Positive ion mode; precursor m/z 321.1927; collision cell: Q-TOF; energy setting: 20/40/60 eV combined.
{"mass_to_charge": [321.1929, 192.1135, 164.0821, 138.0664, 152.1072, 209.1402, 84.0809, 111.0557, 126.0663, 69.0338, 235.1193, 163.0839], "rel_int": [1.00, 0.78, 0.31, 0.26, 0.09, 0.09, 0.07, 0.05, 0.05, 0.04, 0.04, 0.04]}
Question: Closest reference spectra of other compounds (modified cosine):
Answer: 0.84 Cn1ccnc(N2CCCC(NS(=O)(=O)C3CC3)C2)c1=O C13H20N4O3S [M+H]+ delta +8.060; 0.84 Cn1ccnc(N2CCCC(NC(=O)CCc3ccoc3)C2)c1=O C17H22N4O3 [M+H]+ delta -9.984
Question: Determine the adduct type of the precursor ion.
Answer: [M+H]+
Question: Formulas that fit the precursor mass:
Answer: C16H24N4O3 (+1.8 ppm), C14H26F2N4S (+2.5 ppm), C15H28O7 (+6.0 ppm); 18 CHNOPSFCl formulas within 10 ppm
Question: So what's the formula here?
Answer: C16H24N4O3
Question: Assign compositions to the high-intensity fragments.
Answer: 209.1402 C10H17N4O+; 192.1135 C10H14N3O+; 164.0821 C8H10N3O+; 152.1072 C9H14NO+; 138.0664 C6H8N3O+; 126.0663 C5H8N3O+; 111.0557 C5H7N2O+; 84.0809 C5H10N+
Question: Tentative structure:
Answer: CC1OCCC1C(=O)NC1CCCN(c2nccn(C)c2=O)C1
Question: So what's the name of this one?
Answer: 2-methyl-N-[1-(4-methyl-3-oxo-3,4-dihydropyrazin-2-yl)piperidin-3-yl]oxolane-3-carboxamide
